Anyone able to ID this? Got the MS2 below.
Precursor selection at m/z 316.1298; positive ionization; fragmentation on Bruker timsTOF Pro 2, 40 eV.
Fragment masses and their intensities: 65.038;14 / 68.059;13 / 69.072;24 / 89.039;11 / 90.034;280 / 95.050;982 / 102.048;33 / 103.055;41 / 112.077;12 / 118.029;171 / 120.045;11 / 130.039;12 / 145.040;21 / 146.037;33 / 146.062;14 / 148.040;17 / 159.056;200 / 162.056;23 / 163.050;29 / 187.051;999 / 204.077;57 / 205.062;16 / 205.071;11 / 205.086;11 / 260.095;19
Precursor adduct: [M+H]+
Formula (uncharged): C16H17N3O4
Tentative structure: C1(NC(=O)c2ccc(-c3nnc(C)o3)cc2)CCCC1C(=O)O
State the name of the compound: rac-(1R,2S)-2-[4-(5-methyl-1,3,4-oxadiazol-2-yl)benzamido]cyclopentane-1-carboxylic acid
